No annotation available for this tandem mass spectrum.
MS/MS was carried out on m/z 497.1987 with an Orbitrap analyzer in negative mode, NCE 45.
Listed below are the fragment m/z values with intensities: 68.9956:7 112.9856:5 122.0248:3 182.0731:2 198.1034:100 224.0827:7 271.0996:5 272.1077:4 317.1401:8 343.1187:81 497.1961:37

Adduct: [M-H]-
Formula: C32H26N4O2
Smiles: Cc1nc2c([nH]1)CCN(C(=O)c1ccc(NC(=O)c3ccccc3-c3ccccc3)cc1)c1ccccc1-2
Name: Conivaptan
